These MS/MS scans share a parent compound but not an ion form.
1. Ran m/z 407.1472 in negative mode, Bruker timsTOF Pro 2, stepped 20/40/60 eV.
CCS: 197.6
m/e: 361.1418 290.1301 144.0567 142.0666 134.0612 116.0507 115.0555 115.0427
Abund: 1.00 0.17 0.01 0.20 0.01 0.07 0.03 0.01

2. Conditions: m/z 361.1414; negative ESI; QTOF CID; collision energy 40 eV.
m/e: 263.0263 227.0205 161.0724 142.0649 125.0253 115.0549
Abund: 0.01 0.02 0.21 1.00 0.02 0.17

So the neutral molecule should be 362.1490 from 407.1472 as [M+HCOO]-; 362.1487 from 361.1414 as [M-H]-.
Formula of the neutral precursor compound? C19H18N6O2. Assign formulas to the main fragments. from the [M-H]- precursor, 161.0724 C9H9N2O-, 142.0649 C10H8N-. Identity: {3-[3-(4-phenyl-1H-1,2,3-triazol-1-yl)azetidine-1-carbonyl]phenyl}urea. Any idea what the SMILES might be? NC(=O)Nc1cccc(C(=O)N2CC(n3cc(-c4ccccc4)nn3)C2)c1.
